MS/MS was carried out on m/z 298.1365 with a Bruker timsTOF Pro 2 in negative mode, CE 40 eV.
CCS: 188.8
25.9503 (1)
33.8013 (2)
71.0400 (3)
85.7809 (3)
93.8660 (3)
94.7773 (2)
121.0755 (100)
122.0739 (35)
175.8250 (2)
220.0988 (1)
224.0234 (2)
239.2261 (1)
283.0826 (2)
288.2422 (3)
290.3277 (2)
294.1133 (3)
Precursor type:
[M-H]-
Possible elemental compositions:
C17H18FN3O (+1.3 ppm), C12H18F5N3 (+5.6 ppm), C13H27Cl2NO2 (+6.3 ppm), C11H20F3N3O3 (-6.4 ppm), C10H23FN3O4P (+9.2 ppm); 26 CHNOPSFCl formulas within 10 ppm
Anyone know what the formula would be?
C17H18FN3O
Rings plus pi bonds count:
10
Structural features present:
amide; benzene ring; pyrazole; aryl fluoride
Enter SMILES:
O=C(NC1CC1c1cccc(F)c1)c1[nH]nc2c1CCCC2
